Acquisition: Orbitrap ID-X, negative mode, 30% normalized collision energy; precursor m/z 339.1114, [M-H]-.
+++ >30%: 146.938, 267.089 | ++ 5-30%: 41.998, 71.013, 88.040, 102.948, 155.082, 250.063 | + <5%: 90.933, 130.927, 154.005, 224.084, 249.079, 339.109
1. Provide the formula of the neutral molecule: C16H21ClN2O4
2. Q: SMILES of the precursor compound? CC(C)CC(NC(=O)c1ccc(Cl)cc1)C(=O)NCCC(=O)O
